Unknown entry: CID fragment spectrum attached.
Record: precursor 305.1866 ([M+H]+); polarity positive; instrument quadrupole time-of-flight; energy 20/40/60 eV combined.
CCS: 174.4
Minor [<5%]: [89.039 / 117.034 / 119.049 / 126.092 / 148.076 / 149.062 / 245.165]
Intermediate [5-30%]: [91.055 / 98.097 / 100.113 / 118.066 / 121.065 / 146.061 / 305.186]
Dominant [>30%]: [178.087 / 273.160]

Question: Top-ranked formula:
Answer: C17H24N2O3
Question: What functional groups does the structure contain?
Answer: ester; amide; methoxy; aniline nitrogen; benzene ring; piperidine
Question: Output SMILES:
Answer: COC(=O)c1ccc(C)c(NCC(=O)N2CCCC(C)C2)c1
